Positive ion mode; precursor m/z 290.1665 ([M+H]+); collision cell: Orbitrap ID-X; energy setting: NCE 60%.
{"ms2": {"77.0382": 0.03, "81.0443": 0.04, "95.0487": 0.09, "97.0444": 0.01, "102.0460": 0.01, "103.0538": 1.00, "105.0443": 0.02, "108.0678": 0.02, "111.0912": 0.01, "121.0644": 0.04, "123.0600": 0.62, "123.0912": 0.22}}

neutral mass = 289.1590
precursor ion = C16H21FN3O+
fragments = 123.0912 C7H11N2+, 123.0600 C8H8F+, 103.0538 C8H7+
diagnostic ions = 77.0382 = phenyl
formula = C16H20FN3O
rdbe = 8
groups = amide, benzene ring, pyrazole, aryl fluoride
smiles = CC(C)c1cnn(CC(=O)NC(C)c2ccc(F)cc2)c1
